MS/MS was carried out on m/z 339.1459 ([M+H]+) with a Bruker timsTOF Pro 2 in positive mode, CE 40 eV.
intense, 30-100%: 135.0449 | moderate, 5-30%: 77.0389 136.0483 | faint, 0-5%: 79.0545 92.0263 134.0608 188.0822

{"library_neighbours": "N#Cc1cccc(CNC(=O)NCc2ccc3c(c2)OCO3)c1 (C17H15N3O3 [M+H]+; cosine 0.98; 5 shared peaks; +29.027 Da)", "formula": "C18H18N4O3", "smiles": "COc1ccc(-c2nc(CNC(=O)c3ccccc3OC)n[nH]2)cc1"}
